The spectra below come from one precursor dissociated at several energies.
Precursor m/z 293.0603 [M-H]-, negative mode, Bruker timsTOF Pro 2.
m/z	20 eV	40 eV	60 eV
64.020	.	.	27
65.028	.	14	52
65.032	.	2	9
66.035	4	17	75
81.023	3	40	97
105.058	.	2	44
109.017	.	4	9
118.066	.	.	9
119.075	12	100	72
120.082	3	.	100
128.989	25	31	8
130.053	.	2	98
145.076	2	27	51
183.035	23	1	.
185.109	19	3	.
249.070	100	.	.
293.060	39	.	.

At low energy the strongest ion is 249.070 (C12H13N2O2S-), but at high energy 120.082 (C8H10N-) outgrows it.
Question: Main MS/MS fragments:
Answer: 249.070 C12H13N2O2S-; 183.035 C8H9NO2S-; 128.989 C4H3NO2S-; 120.082 C8H10N-; 119.075 C8H9N-; 105.058 C7H7N-; 81.023 C4H3NO-; 66.035 C4H4N-
Question: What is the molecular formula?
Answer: C13H14N2O4S
Question: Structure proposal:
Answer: CCc1cccc(NS(=O)(=O)c2c[nH]c(C(=O)O)c2)c1
